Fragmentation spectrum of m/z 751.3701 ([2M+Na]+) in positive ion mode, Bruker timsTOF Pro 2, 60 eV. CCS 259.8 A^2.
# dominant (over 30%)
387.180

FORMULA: C21H24N4O2
